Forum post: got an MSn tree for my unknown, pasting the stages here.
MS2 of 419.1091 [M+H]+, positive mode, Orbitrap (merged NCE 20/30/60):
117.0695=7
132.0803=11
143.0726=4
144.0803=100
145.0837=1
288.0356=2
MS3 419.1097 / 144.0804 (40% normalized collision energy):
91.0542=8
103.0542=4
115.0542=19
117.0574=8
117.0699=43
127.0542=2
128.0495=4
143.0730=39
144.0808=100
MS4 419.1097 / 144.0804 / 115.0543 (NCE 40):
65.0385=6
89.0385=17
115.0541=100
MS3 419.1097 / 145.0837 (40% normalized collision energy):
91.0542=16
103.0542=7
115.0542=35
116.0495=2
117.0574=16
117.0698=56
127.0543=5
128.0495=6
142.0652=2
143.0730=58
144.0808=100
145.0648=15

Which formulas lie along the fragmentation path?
C20H23N2O4S2+, minus C10H13NO4S2 gives C10H10N+, minus CH3N gives C9H7+
{"formula": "C20H22N2O4S2", "smiles": "O=S1(=O)CC(NCCc2c[nH]c3ccccc23)C(S(=O)(=O)c2ccccc2)C1"}
